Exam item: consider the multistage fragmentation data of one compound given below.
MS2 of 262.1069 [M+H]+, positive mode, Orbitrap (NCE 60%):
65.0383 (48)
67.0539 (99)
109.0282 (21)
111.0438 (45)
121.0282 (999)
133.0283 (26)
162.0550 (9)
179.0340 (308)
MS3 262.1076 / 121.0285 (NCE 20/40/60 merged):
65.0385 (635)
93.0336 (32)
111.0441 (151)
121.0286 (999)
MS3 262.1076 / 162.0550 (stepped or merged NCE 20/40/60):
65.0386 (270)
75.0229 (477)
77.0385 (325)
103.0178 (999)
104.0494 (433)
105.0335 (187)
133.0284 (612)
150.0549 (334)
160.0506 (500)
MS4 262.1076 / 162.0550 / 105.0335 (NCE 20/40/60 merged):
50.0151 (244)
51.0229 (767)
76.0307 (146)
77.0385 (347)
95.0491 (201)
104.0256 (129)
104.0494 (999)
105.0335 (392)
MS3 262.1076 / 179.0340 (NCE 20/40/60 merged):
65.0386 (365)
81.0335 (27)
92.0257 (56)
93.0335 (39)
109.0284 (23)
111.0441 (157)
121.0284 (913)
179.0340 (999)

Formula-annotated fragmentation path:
C14H16NO4+, minus C7H11NO2 gives C7H5O2+
C14H16NO4+, minus C5H8O2 gives C9H8NO2+, minus C2H3NO gives C7H5O+
C14H16NO4+, minus C5H9N gives C9H7O4+
Formula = C14H15NO4
Smiles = O=C(O)COc1ccc(C(=O)N2CC=CCC2)cc1
